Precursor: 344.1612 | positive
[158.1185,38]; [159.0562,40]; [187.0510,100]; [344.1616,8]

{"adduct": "[M+H]+", "formula": "C18H21N3O4", "fragments": "187.0510 C10H7N2O2+, 159.0562 C9H7N2O+, 158.1185 C8H16NO2+", "groups": "carboxylic acid; amide; benzene ring; piperidine", "smiles": "O=C(O)CCC1CCCCN1C(=O)Cn1ncc2ccccc2c1=O", "instrument": "Bruker timsTOF Pro 2", "collision_energy": "20 eV", "ccs": "177.2"}
